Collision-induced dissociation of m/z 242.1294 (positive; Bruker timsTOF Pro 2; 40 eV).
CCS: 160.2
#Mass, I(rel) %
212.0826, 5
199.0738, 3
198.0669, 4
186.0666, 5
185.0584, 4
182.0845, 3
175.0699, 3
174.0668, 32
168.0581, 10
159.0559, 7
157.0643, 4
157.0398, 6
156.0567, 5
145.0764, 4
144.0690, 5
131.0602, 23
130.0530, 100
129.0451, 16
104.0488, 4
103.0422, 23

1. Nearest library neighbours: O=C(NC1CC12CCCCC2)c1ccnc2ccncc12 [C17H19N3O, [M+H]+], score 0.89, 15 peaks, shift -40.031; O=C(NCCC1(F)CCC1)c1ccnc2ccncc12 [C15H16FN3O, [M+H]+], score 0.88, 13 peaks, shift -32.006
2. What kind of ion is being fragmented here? [M+H]+
3. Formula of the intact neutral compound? C14H15N3O
4. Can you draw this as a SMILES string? c1cc2nccc(C(=O)NC3CC3(C)C)c2cn1
